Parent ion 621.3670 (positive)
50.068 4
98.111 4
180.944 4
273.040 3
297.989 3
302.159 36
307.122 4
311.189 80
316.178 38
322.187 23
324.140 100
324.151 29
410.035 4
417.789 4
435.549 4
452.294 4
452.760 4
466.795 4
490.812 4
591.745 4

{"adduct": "[2M+H]+", "formula": "C18H22N4O", "smiles": "Cn1cc(-c2cccc(C(=O)N3CC(N)C4(CCC4)C3)c2)cn1", "instrument": "Bruker timsTOF Pro 2", "collision_energy": "20 eV", "ccs": "247.3"}
